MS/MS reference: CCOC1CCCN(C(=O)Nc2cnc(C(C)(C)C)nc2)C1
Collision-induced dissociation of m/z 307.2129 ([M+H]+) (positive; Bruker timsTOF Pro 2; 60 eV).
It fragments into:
> x=95.0246 y=10
> x=122.0354 y=42 C5H4N3O+
> x=135.0431 y=35
> x=137.0714 y=14 C7H9N2O+
> x=148.0512 y=96 C7H6N3O+
> x=162.0668 y=50 C8H8N3O+
> x=163.0745 y=100
> x=178.0981 y=78 C9H12N3O+
CCS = 179.2
